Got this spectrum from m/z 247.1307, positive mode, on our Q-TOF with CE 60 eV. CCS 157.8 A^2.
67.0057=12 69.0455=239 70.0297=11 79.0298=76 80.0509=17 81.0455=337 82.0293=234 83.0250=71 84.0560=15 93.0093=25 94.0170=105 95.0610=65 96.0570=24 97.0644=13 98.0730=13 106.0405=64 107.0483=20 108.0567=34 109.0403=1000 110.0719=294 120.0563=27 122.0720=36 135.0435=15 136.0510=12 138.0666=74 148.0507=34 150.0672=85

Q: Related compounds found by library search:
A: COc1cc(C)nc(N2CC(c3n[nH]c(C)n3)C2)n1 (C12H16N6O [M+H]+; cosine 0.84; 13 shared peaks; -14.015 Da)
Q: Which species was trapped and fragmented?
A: [M+H]+
Q: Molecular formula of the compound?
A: C11H14N6O
Q: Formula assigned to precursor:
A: C11H15N6O+
Q: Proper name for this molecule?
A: 4-methoxy-2-[3-(5-methyl-1H-1,2,4-triazol-3-yl)azetidin-1-yl]pyrimidine
Q: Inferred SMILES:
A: n1c(OC)ccnc1N1CC(c2n[nH]c(C)n2)C1
